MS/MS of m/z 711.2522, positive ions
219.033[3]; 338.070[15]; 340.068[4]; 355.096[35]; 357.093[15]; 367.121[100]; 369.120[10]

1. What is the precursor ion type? [2M+Na]+
2. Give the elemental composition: C17H20N4O2S
3. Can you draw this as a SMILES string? Cc1ccc(NC(=O)C2CSCN2C(=O)c2cc(C)nn2C)cc1
4. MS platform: Bruker timsTOF Pro 2
5. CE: 40 eV
6. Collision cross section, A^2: 262.6
